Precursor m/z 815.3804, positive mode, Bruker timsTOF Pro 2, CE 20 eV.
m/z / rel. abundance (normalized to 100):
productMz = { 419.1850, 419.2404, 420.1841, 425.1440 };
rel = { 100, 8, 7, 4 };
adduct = [2M+Na]+
neutral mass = 396.1950
formula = C25H24N4O
fragments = 419.1850 C25H24N4NaO+
